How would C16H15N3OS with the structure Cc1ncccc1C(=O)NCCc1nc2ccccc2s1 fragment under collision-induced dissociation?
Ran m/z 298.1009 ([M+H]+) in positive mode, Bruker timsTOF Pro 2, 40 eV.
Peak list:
Dominant (above 30% of base peak): [162.038 [C9H8NS+]]
Intermediate (5-30%): [92.050 [C6H6N+] / 120.045 [C7H6NO+] / 109.012]
Ion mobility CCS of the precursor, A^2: 169.4
